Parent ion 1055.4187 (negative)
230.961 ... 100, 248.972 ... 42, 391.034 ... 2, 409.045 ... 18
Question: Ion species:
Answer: [M-H]-
Question: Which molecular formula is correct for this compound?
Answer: C52H74Cl2O18
Question: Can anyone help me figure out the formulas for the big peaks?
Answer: 409.045 C16H19Cl2O8-, 248.972 C9H7Cl2O4-, 230.961 C9H5Cl2O3-
Question: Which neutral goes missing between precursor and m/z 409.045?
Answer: C36H54O10
Question: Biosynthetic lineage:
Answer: Polyketides; Macrolides
Question: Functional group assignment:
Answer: ester; lactone; phenol; alcohol; methoxy; benzene ring; aryl chloride
Question: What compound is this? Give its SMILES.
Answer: CCc1c(Cl)c(O)c(Cl)c(O)c1C(=O)OC1C(C)OC(OCC2=CC=CCC(O)C(C)=CC(CC)C(OC3OC(C)(C)C(OC(=O)C(C)C)C(O)C3O)C(C)=CC(C)=CCC(C(C)O)OC2=O)C(OC)C1O
Question: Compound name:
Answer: Fidaxomicin
Question: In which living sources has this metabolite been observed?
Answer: Dactylosporangium aurantiacum, Actinoplanes deccanensis
Question: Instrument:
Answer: Orbitrap ID-X
Question: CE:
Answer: NCE 20
